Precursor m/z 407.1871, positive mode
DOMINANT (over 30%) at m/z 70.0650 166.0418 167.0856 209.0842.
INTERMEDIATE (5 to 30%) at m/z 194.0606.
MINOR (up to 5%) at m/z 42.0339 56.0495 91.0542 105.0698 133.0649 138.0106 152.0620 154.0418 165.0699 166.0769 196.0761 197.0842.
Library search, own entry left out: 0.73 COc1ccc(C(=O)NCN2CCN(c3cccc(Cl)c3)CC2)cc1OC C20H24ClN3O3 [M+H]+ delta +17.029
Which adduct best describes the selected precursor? [M+H]+
Candidate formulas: C16H31N4O4PS (-1.3 ppm), C23H23FN4O2 (-1.7 ppm), C10H28ClFN10O2S (+2.0 ppm), C25H27ClN2O (-3.4 ppm), C13H32FN4O5PS (-4.1 ppm); 67 CHNOPSFCl formulas within 5 ppm
Molecular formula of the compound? C25H27ClN2O
Number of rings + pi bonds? 13
Class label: Benzene and substituted derivatives / Diphenylmethanes
Suggested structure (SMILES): OC(CN1CCN(c2cccc(Cl)c2)CC1)C(c1ccccc1)c1ccccc1
Instrument: Orbitrap ID-X
Energy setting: NCE 45
